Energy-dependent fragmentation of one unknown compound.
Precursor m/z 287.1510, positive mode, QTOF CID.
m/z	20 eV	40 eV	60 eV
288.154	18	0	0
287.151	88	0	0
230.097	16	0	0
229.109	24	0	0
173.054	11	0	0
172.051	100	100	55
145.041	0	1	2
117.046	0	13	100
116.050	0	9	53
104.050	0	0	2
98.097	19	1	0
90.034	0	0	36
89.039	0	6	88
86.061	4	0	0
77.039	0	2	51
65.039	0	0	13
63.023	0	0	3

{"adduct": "[M+H]+", "fragments": "229.109 C12H13N4O+; 172.051 C9H6N3O+; 98.097 C6H12N+; 90.034 C6H4N+; 77.039 C6H5+; 65.039 C5H5+", "formula": "C15H18N4O2", "smiles": "CC1CN(C(=O)c2cnn(-c3ccccc3)n2)C(C)CO1"}
